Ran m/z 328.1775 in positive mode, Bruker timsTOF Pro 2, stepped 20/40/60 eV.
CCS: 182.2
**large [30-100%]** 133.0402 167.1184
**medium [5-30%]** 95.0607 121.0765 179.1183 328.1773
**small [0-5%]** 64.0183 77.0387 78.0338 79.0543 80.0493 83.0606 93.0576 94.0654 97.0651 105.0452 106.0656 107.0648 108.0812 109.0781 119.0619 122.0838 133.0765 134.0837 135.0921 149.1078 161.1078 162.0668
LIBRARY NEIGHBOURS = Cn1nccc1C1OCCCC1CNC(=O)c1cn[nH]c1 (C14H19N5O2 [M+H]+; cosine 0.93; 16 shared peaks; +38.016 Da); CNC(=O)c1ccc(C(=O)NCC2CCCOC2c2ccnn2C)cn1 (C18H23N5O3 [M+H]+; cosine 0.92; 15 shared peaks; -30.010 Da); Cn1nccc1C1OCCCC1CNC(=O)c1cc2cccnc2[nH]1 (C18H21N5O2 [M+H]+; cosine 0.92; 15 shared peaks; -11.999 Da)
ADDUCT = [M+H]+
FORMULA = C17H21N5O2
FRAGMENTS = 179.1183 C10H15N2O+, 167.1184 C9H15N2O+, 135.0921 C8H11N2+, 133.0402 C7H5N2O+, 121.0765 C7H9N2+, 97.0651 C6H9O+, 95.0607 C5H7N2+, 78.0338 C5H4N+
SMILES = Cn1nccc1C1OCCCC1CNC(=O)c1ccc(C#N)n1C
